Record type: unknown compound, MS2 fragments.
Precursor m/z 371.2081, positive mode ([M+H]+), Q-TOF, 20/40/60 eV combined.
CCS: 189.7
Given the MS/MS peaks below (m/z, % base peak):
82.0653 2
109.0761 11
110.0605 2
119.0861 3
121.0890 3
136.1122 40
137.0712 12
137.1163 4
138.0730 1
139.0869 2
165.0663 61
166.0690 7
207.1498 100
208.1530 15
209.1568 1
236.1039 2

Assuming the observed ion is [M+H]+, M is 371.2081 - 1.0073 = 370.2008 Da.
Even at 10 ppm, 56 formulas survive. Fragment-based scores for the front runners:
C20H26N4O3 +0.9 ppm, 95%
C13H26N10OS -1.0 ppm, 92%
C17H27FN4O4 -2.2 ppm, 95%
C14H27N8O2P +3.7 ppm, 95%
C13H23FN10O2 +5.1 ppm, 95%
Result: C20H26N4O3 (+0.9 ppm, RDBE 10). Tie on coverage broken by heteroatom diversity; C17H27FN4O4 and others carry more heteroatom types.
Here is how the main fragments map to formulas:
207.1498 C12H19N2O+, loss of C8H8N2O2
165.0663 C8H9N2O2+, loss of C12H18N2O
137.0712 C7H9N2O+, loss of C13H18N2O2
136.1122 C9H14N+, loss of C11H13N3O3
109.0761 C6H9N2+, loss of C14H18N2O3
Observed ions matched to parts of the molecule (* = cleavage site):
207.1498 *N(C)CC(=O)Nc1c(C)cc(C)cc1C
165.0663 *C(=O)Nc1c(C)ccn(C)c1=O
137.0712 *Nc1c(C)ccn(C)c1=O
136.1122 *Nc1c(C)cc(C)cc1C
Identified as Cc1cc(C)c(NC(=O)CN(C)C(=O)Nc2c(C)ccn(C)c2=O)c(C)c1 (molecular formula C20H26N4O3).
